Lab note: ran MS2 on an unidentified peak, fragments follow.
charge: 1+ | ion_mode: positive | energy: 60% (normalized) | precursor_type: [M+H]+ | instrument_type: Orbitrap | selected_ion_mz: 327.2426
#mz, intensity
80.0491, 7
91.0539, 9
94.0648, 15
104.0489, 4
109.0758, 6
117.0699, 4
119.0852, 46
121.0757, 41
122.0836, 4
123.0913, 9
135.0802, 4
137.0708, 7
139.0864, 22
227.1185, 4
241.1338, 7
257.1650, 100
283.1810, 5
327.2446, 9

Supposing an [M+H]+ ion, M works out to 327.2426 - 1.0073 = 326.2353 Da.
How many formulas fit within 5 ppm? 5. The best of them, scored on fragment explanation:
C11H28F2N8O -0.3 ppm, 39%
C21H30N2O -1.5 ppm, 100%
C13H32ClFN6 -2.4 ppm, 44%
C16H30F4N2 +2.5 ppm, 0%
C14H27FN8 +3.2 ppm, 50%
C14H27FN8 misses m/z 139.0864; C21H30N2O gets it as C7H11N2O+.
Note: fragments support C21H30N2O best. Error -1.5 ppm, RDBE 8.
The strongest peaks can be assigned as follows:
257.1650 C16H21N2O+, loss of C5H10
139.0864 C7H11N2O+, loss of C14H20
121.0757 C7H9N2+, loss of C14H22O
119.0852 C9H11+, loss of C12H20N2O
94.0648 C6H8N+, loss of C15H23NO
Likely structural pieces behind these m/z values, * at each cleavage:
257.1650 *Nc1cc(C)nc(Oc2c(C)cc(C)cc2C)c1C
139.0864 *Nc1cc(C)nc(O*)c1C
121.0757 *Nc1cc(C)nc(*)c1C
119.0852 *c1c(C)cc(C)cc1C
Conclusion: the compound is c1(NC(CC)CC)cc(C)nc(Oc2c(C)cc(C)cc2C)c1C, formula C21H30N2O.
Which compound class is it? Ethers
